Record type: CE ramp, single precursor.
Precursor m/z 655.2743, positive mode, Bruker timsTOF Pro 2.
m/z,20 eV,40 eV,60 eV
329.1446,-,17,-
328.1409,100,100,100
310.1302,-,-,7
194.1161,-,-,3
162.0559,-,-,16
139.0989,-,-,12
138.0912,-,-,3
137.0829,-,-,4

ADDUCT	[2M+H]+
FRAGMENTS	328.1409 C16H18N5O3+; 162.0559 C9H8NO2+; 139.0989 C6H11N4+
FORMULA	C16H17N5O3
SMILES	Cc1nnc2n1CCN(C(=O)C(C)n1c(=O)oc3ccccc31)C2
